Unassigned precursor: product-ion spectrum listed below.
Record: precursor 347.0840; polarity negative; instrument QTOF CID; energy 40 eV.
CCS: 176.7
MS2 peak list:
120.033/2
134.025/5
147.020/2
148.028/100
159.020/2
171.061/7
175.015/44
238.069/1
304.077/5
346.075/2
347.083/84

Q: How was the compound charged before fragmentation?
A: [M-H]-
Q: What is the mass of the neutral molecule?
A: 348.0910
Q: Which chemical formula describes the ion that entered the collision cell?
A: C20H12FN2O3-
Q: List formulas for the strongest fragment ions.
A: 175.015 C8H3N2O3-; 171.061 C12H8F-; 148.028 C7H4N2O2-
Q: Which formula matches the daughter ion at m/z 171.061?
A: C12H8F-
Q: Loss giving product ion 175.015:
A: C12H9F
Q: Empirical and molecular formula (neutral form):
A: C20H13FN2O3
Q: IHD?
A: 15
Q: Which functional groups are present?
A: amide, benzene ring, aryl fluoride
Q: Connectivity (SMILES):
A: O=C(Nc1ccc2oc(=O)[nH]c2c1)c1cc(F)ccc1-c1ccccc1
